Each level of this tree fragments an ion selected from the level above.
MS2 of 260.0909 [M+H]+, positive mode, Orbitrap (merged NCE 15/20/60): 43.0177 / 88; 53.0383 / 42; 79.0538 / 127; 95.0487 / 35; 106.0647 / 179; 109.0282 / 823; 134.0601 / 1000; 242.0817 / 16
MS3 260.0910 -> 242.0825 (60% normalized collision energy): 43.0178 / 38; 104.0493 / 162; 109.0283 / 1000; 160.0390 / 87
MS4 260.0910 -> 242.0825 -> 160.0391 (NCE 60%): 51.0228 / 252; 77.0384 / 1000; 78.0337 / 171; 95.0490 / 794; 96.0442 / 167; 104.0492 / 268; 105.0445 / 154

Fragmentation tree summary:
C14H14NO4+ -(H2O)-> C14H12NO3+ -(C5H6O)-> C9H6NO2+
What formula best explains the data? C14H13NO4
Enter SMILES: c1(C(=O)O)cccc(C)c1NC(=O)c1ccoc1C
